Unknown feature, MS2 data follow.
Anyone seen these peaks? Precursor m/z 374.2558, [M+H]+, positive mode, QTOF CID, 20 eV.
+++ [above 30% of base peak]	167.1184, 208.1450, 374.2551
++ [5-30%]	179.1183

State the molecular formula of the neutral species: C20H31N5O2
Predicted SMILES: CCc1noc(C2CCC(NCC3CCOC3c3ccnn3CC)CC2)n1
